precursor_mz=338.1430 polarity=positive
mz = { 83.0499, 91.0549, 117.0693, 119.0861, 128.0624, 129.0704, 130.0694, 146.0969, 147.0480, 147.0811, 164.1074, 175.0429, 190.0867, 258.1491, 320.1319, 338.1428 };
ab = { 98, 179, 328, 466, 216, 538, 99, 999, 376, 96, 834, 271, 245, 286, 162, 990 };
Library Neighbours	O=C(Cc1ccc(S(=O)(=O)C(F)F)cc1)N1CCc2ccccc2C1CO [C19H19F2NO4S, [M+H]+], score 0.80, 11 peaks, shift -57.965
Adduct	[M+H]+
Candidate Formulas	C16H21FN3O2P (+0.5 ppm), C18H19N5S (-1.2 ppm), C17H23NO4S (+2.8 ppm), C15H20FN5OS (-4.6 ppm), C17H24ClN3S (-6.6 ppm); 51 CHNOPSFCl formulas within 10 ppm
Formula	C17H23NO4S
Diagnostic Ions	91.0549 = benzyl/tropylium
Smiles	CS(=O)(=O)CC1(CC(=O)N2CCc3ccccc3C2CO)CC1
Instrument	Bruker timsTOF Pro 2
Collision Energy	stepped 20/40/60 eV
Ccs	175.0
